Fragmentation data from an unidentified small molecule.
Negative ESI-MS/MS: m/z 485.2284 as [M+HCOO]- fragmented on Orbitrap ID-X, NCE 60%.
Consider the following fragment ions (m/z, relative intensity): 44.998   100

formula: C25H32N2O5
name: BENZYL 2-{[2-(3,4-DIETHOXYPHENYL)ETHYL]CARBAMOYL}PYRROLIDINE-1-CARBOXYLATE
smiles: C1CCC(C(=O)NCCc2ccc(OCC)c(OCC)c2)N1C(=O)OCc1ccccc1
